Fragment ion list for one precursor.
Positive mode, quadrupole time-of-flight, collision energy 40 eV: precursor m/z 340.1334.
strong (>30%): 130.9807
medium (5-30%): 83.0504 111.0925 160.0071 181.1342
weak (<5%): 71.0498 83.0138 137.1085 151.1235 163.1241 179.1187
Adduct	[M+H]+
Precursor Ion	C15H22N3O4S+
Formula	C15H21N3O4S
Groups	sulfonamide; furan; pyrazole
Smiles	Cc1nn(C)c(C)c1C1OCCC1CNS(=O)(=O)c1ccoc1
Name	N-{[(2S,3R)-2-(1,3,5-trimethyl-1H-pyrazol-4-yl)oxolan-3-yl]methyl}furan-3-sulfonamide
